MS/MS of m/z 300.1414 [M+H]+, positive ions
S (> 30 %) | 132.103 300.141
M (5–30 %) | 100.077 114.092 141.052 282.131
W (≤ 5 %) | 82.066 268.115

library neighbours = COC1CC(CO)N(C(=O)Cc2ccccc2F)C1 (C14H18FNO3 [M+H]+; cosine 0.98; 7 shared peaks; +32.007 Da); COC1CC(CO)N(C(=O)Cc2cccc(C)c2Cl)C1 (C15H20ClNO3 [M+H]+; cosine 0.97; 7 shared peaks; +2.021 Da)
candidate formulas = C15H19F2NO3 (+2.8 ppm), C9H20F2N5O2P (+6.2 ppm), C10H22FN3O4S (+8.8 ppm); 27 CHNOPSFCl formulas within 10 ppm
formula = C15H19F2NO3
precursor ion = C15H20F2NO3+
fragments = 282.131 C15H18F2NO2+; 132.103 C6H14NO2+; 114.092 C6H12NO+
name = 3-(2,3-difluorophenyl)-1-[(2S,4R)-2-(hydroxymethyl)-4-methoxypyrrolidin-1-yl]propan-1-one
smiles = COC1CC(CO)N(C(=O)CCc2cccc(F)c2F)C1
instrument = Bruker timsTOF Pro 2
collision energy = 20 eV
ccs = 161.8
